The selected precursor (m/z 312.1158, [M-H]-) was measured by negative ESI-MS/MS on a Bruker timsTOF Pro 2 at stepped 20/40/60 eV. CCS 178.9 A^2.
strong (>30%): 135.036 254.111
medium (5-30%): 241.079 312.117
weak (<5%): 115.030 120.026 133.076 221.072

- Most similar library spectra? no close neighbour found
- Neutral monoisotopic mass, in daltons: 313.1227
- Elemental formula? C17H16FN3O2
- Assign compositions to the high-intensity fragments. 254.111 C15H13FN3-, 241.079 C14H10FN2O-, 135.036 C7H4FN2-
- Moieties: amide; aniline nitrogen; nitrile; benzene ring; aryl fluoride
- Resolved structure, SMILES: CNC(=O)COc1cccc(CNc2ccc(F)cc2C#N)c1
